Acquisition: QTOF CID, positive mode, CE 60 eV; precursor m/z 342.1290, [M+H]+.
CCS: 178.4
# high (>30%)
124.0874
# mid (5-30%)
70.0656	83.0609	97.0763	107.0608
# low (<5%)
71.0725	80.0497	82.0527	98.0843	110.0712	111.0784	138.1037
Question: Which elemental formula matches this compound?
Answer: C15H20FN3O3S
Question: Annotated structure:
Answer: CCn1nc(C)c(NS(=O)(=O)c2ccc(OC)c(F)c2C)c1C
